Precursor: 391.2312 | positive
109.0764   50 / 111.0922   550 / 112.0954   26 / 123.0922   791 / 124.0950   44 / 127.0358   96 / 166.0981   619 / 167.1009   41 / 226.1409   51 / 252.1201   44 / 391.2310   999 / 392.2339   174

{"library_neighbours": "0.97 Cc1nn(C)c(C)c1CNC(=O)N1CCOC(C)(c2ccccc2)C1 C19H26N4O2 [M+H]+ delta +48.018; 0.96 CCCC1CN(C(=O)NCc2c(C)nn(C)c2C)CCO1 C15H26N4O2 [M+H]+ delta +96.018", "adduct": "[M+H]+", "neutral_mass": "390.2231", "candidate_formulas": "C21H28F2N4O (+2.1 ppm), C21H31FN4S (-3.6 ppm), C17H34ClF3N2O2 (-5.6 ppm), C15H33F3N4O2S (-9.5 ppm); 53 CHNOPSFCl formulas within 10 ppm", "formula": "C21H28F2N4O", "fragments": "166.0981 C8H12N3O+; 123.0922 C7H11N2+; 111.0922 C6H11N2+", "smiles": "Cc1nn(C)c(C)c1CNC(=O)N1CCC(CCc2ccc(F)cc2F)CC1", "instrument": "Bruker timsTOF Pro 2", "collision_energy": "stepped 20/40/60 eV", "ccs": "198.0"}
